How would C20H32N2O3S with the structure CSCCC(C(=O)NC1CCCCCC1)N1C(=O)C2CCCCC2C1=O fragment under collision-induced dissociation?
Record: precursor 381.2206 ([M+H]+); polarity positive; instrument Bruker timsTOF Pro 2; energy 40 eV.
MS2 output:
97.1022 2 C7H13+
164.1076 3 C10H14NO+
180.1031 3 C10H14NO2+
192.1026 100 C11H14NO2+
194.1181 5 C11H16NO2+
219.1136 8 C12H15N2O2+
237.1241 90 C12H17N2O3+
240.1066 5 C12H18NO2S+
333.2188 13 C19H29N2O3+
Collision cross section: 194.4
